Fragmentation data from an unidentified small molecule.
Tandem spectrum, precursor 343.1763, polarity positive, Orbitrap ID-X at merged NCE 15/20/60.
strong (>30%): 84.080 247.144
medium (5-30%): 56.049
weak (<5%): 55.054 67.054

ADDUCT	[M+H]+
FORMULA	C18H22N4O3
SMILES	CCOc1ccc(NC(=O)N2CCCC(Oc3ncccn3)C2)cc1
